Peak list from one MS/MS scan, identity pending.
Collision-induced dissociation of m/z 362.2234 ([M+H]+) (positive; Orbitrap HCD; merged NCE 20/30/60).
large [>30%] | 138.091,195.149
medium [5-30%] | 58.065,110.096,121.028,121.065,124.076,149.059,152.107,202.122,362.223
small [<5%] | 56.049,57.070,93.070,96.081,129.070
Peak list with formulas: 195.149 C11H19N2O+; 152.107 C9H14NO+; 138.091 C8H12NO+; 124.076 C7H10NO+; 110.096 C7H12N+. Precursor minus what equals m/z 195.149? C9H10FNO. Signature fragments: 57.070 = butyl cation. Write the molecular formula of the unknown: C20H28FN3O2. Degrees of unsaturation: 8. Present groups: amide, lactam, tertiary amine, benzene ring, piperidine, aryl fluoride. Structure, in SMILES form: C1(=O)CCCN1C1CCN(C(C)C(=O)N(C)Cc2cccc(F)c2)CC1.
